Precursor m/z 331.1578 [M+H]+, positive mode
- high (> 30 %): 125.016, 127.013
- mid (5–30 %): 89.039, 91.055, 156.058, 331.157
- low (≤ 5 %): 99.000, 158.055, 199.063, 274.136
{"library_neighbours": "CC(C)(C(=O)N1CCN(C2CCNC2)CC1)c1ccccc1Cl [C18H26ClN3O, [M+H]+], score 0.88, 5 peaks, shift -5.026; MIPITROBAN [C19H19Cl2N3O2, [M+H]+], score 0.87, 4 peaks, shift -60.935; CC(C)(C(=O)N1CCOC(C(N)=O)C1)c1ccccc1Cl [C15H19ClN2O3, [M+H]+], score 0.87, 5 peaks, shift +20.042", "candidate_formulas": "C19H23ClN2O (+1.9 ppm), C14H25F3O3S (+8.7 ppm), C12H22N6O3S (+9.4 ppm); 48 CHNOPSFCl formulas within 10 ppm", "formula": "C19H23ClN2O", "fragments": "199.063 C9H12ClN2O+, 156.058 C8H11ClN+, 125.016 C7H6Cl+, 91.055 C7H7+, 89.039 C7H5+", "smiles": "CN(Cc1ccc(Cl)cc1)C(=O)NC(C)CCc1ccccc1", "instrument": "Bruker timsTOF Pro 2", "collision_energy": "stepped 20/40/60 eV", "ccs": "177.6"}
